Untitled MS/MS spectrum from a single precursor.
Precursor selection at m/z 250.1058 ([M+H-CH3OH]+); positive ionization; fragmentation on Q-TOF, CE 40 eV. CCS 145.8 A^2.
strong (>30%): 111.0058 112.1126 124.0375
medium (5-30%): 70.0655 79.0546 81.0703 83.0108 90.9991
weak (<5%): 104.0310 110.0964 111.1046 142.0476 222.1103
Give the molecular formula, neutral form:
C12H18F3NO3
Connectivity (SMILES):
C(C(=O)N(C)C1(C(=O)OC)CCCCC1)C(F)(F)F
